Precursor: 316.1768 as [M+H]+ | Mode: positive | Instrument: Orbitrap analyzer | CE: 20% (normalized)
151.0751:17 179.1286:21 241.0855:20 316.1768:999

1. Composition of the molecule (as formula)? C16H21N5O2
2. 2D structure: Cc1cc(N(C)C)nc(N2CCN(C(=O)c3ccco3)CC2)n1
